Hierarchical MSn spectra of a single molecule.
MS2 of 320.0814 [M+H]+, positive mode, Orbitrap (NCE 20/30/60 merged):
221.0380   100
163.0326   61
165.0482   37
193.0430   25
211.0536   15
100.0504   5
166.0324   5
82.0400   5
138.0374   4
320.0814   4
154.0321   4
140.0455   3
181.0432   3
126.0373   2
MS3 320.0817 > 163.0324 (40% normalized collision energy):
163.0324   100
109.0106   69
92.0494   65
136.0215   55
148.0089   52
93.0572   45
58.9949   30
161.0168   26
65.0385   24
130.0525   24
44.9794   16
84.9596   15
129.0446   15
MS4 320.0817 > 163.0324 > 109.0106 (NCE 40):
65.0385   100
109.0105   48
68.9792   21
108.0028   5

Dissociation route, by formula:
C13H14N5O3S+ -(C5H7N3O3)-> C8H7N2S+ -(C2H2N2)-> C6H5S+
1. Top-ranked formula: C13H13N5O3S
2. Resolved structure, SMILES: Cc1noc(NC(=O)Cn2cnc3sc(C)c(C)c3c2=O)n1
